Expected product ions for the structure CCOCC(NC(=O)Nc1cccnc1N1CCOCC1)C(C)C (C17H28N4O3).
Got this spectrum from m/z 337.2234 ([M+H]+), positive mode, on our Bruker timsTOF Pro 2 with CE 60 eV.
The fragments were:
strong (>30%): 162.0668 136.0874 134.0716 120.0559 93.0449
medium (5-30%): 206.0927 180.1137 160.0509 136.0512 135.0555 119.0608 119.0245 107.0606 92.0499 91.0294 78.0343
Collision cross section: 181.3
